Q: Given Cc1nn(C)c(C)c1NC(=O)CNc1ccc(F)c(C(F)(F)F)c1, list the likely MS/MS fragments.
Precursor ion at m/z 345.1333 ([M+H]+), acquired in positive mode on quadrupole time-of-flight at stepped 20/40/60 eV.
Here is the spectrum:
#M/Z, norm. int.
345.1343, 100
192.0437, 50
152.0822, 7
145.0263, 5
138.1030, 23
126.1030, 16
124.0874, 9
123.0494, 3
121.0763, 5
109.0764, 12
107.0605, 3
95.0607, 6
